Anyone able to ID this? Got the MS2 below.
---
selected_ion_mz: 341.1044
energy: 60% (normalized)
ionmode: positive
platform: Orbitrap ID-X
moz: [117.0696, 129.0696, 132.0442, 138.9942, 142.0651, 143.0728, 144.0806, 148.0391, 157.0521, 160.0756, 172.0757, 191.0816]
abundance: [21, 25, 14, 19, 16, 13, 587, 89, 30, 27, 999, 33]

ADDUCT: [M+H]+
FORMULA: C19H17ClN2O2
SMILES: c1(=O)[nH]c2cc(C)ccc2cc1CN(C)C(=O)c1cccc(Cl)c1
